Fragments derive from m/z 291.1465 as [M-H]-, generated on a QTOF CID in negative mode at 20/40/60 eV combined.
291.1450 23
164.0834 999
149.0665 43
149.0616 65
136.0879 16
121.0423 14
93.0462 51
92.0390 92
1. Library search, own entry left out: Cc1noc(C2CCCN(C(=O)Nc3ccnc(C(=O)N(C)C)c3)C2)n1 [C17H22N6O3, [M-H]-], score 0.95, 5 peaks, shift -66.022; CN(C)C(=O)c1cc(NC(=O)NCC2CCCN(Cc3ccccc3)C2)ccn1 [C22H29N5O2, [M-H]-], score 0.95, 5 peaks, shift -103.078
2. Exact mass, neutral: 292.1535
3. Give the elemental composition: C14H20N4O3
4. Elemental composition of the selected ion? C14H19N4O3-
5. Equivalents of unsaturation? 7
6. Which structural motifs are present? amide, urea, pyridine
7. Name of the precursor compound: N,N-dimethyl-4-{[(3-methyloxolan-3-yl)carbamoyl]amino}pyridine-2-carboxamide
8. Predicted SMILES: N(C(=O)Nc1ccnc(C(=O)N(C)C)c1)C1(C)CCOC1
